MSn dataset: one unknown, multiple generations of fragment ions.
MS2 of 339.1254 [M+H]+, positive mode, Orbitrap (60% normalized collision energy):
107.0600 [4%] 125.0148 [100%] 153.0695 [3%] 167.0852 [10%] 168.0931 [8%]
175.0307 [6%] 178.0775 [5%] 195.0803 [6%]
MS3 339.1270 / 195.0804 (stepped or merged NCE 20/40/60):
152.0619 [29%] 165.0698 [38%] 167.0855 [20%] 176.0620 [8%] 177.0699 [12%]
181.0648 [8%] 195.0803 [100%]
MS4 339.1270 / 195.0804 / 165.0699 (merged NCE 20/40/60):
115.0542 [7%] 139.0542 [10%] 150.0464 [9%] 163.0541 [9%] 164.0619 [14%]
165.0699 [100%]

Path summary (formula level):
C20H20ClN2O+, minus C6H9ClN2 gives C14H11O+, minus CH2O gives C13H9+
Candidate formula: C20H19ClN2O. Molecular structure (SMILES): Clc1ccc(COc2cccc(CNCc3ccccn3)c2)cc1.
